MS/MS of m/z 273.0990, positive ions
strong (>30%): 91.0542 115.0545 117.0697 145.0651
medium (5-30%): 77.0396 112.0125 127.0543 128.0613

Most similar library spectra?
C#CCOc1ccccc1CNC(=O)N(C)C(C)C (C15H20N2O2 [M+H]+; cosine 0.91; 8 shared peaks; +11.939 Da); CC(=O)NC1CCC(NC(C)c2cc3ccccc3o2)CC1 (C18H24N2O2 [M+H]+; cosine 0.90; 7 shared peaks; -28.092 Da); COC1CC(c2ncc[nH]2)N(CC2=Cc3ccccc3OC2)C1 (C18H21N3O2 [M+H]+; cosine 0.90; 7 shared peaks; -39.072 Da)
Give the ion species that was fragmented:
[M+H]+
What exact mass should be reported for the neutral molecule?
272.0909
So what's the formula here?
C13H12N4O3
Exercise: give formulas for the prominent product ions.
117.0697 C9H9+; 115.0545 C9H7+; 91.0542 C7H7+
The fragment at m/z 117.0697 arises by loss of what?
C4H4N4O3
Which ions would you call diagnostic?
77.0396 = phenyl
Inferred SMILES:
CC(NC(=O)c1nc(=O)[nH][nH]1)c1cc2ccccc2o1
Substance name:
N-[1-(1-benzofuran-2-yl)ethyl]-5-oxo-2,5-dihydro-1H-1,2,4-triazole-3-carboxamide
Instrument:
Bruker timsTOF Pro 2
CE:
60 eV
